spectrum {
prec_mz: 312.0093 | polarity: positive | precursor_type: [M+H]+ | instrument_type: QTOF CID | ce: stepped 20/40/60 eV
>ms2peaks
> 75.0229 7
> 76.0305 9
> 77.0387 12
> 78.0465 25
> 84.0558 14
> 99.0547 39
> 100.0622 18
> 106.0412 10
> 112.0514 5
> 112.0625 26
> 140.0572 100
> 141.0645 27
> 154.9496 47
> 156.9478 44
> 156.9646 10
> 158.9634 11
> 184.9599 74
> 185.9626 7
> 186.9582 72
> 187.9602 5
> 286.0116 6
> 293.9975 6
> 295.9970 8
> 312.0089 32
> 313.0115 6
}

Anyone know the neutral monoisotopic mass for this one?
311.0018
Precursor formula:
C10H11BrN5O2+
Write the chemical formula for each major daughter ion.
184.9599 C7H6BrO+, 156.9646 C6H6Br+, 154.9496 C6H4Br+, 140.0572 C4H6N5O+, 112.0625 C3H6N5+, 100.0622 C2H6N5+, 78.0465 C6H6+, 77.0387 C6H5+
Which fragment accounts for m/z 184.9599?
C7H6BrO+
Single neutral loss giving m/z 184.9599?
C3H5N5O
Are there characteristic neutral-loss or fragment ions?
77.0387 = phenyl
Neutral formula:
C10H10BrN5O2
How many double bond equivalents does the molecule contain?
8
Which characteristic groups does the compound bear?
amide; benzene ring; aryl bromide
Canonical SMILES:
Cn1nnc(NC(=O)COc2ccc(Br)cc2)n1
Compound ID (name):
2-(4-bromophenoxy)-N-(2-methyl-2H-1,2,3,4-tetrazol-5-yl)acetamide
